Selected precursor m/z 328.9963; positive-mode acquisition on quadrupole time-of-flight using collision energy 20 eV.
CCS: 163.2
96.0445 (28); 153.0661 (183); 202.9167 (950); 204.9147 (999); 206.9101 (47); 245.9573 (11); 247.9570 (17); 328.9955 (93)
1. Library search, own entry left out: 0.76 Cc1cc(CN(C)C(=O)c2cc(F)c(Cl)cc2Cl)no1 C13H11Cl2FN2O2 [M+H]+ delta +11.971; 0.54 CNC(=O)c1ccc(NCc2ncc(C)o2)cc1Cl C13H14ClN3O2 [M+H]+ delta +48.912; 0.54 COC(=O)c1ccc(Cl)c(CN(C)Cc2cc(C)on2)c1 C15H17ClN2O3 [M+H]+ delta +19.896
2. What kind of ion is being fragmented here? [M+H]+
3. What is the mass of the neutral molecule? 327.9881
4. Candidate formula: C12H13BrN2O2S
5. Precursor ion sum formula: C12H14BrN2O2S+
6. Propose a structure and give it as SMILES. Cc1cc(CN(C)C(=O)c2cc(Br)c(C)s2)no1
7. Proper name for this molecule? 4-bromo-N,5-dimethyl-N-[(5-methyl-1,2-oxazol-3-yl)methyl]thiophene-2-carboxamide
